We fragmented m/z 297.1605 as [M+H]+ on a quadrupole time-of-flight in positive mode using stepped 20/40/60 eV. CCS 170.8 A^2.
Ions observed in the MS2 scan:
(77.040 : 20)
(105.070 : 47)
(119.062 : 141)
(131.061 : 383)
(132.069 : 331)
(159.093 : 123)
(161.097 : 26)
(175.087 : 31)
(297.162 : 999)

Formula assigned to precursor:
C18H21N2O2+
Q: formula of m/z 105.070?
C8H9+
Which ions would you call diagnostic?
77.040 = phenyl
Candidate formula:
C18H20N2O2
Number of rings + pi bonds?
10
Structural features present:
alcohol, benzene ring, imidazole
Connectivity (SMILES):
Cc1cccc(OCC(O)Cn2cnc3ccccc32)c1C
